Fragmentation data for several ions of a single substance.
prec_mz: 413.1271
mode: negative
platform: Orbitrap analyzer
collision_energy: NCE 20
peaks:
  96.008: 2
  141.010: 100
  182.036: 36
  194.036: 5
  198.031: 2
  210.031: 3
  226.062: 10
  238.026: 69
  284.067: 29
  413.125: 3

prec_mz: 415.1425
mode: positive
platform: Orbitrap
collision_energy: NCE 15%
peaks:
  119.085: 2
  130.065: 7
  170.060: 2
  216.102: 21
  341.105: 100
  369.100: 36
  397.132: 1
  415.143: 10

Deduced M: 414.1344 from 413.1271 as [M-H]-; 414.1352 from 415.1425 as [M+H]+.
1. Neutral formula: C22H23ClN2O4
2. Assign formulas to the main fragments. from the [M+H]+ precursor, 369.100 C20H18ClN2O3+, 341.105 C19H18ClN2O2+, 216.102 C13H14NO2+, 130.065 C9H8N+
3. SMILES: CCOC(=O)C(Cc1c[nH]c2ccccc12)NC(=O)COc1ccc(Cl)c(C)c1
